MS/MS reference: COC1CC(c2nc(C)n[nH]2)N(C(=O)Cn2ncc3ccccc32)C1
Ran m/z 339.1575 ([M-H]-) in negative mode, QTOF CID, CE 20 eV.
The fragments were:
strong (>30%): 181.109 339.158
medium (5-30%): 149.083 174.067 307.132
Collision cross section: 182.3
